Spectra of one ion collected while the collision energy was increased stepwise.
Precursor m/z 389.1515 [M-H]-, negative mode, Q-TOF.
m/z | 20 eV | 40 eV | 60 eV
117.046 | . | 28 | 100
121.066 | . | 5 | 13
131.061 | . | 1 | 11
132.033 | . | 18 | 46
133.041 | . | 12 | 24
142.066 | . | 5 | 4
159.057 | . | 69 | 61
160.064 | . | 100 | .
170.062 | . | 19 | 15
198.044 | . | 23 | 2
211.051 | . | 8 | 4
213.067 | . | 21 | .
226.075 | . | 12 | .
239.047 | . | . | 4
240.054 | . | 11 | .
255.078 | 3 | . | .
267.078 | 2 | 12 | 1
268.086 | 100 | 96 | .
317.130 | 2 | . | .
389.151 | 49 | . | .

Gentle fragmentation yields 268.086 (C15H12N2O3-) as the main ion, while stronger fragmentation makes 117.046 (C7H5N2-) the main ion.
1. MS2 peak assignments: 268.086 C15H12N2O3-, 267.078 C15H11N2O3-, 240.054 C13H8N2O3-, 226.075 C13H10N2O2-, 213.067 C12H9N2O2-, 198.044 C11H6N2O2-, 170.062 C11H8NO-, 160.064 C9H8N2O-
2. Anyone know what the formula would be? C23H22N2O4
3. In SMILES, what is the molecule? Cc1ccc(OCc2ccc(C(=O)N3CCC(=O)Nc4ccccc43)o2)c(C)c1
